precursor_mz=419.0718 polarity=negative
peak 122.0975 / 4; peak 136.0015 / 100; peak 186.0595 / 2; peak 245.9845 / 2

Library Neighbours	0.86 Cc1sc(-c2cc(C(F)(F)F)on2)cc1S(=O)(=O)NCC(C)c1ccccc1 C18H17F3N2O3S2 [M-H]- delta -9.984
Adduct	[M-H]-
Formula	C17H19F3N2O3S2
Smiles	Cc1sc(-c2cc(C(F)(F)F)on2)cc1S(=O)(=O)NCCC1=CCCCC1
Name	N-[2-(CYCLOHEX-1-EN-1-YL)ETHYL]-2-METHYL-5-[5-(TRIFLUOROMETHYL)-1,2-OXAZOL-3-YL]THIOPHENE-3-SULFONAMIDE
Instrument	Orbitrap ID-X
Collision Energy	NCE 30%
